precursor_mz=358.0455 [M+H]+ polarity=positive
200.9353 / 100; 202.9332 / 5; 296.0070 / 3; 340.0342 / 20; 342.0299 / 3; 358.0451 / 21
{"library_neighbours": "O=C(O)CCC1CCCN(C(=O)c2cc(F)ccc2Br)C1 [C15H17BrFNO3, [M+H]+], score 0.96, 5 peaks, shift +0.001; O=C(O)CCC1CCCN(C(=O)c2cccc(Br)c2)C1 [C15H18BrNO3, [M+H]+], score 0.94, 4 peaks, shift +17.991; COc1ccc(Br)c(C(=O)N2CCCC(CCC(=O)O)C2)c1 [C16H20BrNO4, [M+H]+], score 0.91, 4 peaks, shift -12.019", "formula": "C15H17BrFNO3", "neutral_losses": "H2O (water) to 340.0342", "rdbe": "7", "groups": "carboxylic acid; amide; benzene ring; piperidine; aryl fluoride; aryl bromide", "smiles": "C1CCC(CCC(=O)O)CN1C(=O)c1ccc(Br)c(F)c1", "instrument": "Bruker timsTOF Pro 2", "collision_energy": "20 eV", "ccs": "171.3"}
